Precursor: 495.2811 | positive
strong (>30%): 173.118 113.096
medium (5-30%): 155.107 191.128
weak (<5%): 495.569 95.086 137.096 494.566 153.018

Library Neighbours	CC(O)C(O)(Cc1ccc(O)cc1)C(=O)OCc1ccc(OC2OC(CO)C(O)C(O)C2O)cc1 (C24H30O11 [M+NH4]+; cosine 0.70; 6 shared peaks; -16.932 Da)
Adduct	[M+H]+
Candidate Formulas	C15H40FN8O7P (-0.7 ppm), C23H42O11 (+2.2 ppm), C31H40FO2P (-2.4 ppm), C17H35F5N8O3 (-2.8 ppm); 82 CHNOPSFCl formulas within 5 ppm
Formula	C23H42O11
Fragments	191.128 C9H19O4+; 173.118 C9H17O3+; 155.107 C9H15O2+; 137.096 C9H13O+; 113.096 C7H13O+; 95.086 C7H11+
Smiles	CCC(C)C(CC(O)CC(=O)O)OC(=O)CC(O)CC(OC1OC(CO)C(O)C1O)C(C)CC
Instrument	Orbitrap ID-X
Collision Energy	NCE 20%
